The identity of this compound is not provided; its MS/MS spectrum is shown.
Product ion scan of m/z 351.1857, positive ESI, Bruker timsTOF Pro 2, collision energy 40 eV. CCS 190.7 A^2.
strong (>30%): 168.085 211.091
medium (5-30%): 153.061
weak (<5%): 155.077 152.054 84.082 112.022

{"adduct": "[M+H]+", "neutral_mass": "350.1776", "precursor_ion": "C17H27N4O2S+", "fragments": "211.091 C10H15N2OS+; 168.085 C9H14NS+; 155.077 C8H13NS+; 153.061 C8H11NS+; 152.054 C8H10NS+", "formula": "C17H26N4O2S", "rdbe": "7", "groups": "lactam, urea, thiazole", "name": "N-[2-(4-tert-butyl-1,3-thiazol-2-yl)ethyl]-3-(cyclopropylmethyl)-4-oxoimidazolidine-1-carboxamide", "smiles": "CC(C)(C)c1csc(CCNC(=O)N2CC(=O)N(CC3CC3)C2)n1"}
